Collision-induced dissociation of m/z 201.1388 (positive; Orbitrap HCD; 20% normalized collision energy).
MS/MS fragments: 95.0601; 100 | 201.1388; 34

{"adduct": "[M+H]+", "candidate_formulas": "C13H16N2 (+0.9 ppm), C10H17FN2O (-4.8 ppm)", "formula": "C13H16N2", "precursor_ion": "C13H17N2+", "fragments": "95.0601 C5H7N2+", "class": "Xylenes", "smiles": "Cc1cccc(C(C)c2cnc[nH]2)c1C"}
